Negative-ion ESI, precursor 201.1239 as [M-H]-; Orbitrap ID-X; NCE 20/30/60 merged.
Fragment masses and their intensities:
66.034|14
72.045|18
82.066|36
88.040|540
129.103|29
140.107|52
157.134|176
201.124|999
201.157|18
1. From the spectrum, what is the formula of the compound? C9H18N2O3
2. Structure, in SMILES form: CC(C)CC(N)C(=O)NC(C)C(=O)O
3. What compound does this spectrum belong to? L-Leucyl-L-alanine
